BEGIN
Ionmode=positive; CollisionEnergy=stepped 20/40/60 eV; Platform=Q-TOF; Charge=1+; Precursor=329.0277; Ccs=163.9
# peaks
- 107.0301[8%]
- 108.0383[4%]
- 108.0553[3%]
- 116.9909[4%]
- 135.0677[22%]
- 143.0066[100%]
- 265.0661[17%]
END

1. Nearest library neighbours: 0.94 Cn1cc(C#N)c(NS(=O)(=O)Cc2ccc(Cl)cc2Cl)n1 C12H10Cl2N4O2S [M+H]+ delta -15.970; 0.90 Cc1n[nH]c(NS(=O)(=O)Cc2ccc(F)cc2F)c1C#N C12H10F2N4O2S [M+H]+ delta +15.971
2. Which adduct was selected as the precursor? [M+H]+
3. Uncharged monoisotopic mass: 328.0197
4. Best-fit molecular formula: C12H10ClFN4O2S
5. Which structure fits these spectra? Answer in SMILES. N(c1nn(C)cc1C#N)S(=O)(=O)Cc1ccc(Cl)c(F)c1
6. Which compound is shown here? 1-(4-chloro-3-fluorophenyl)-N-(4-cyano-1-methyl-1H-pyrazol-3-yl)methanesulfonamide
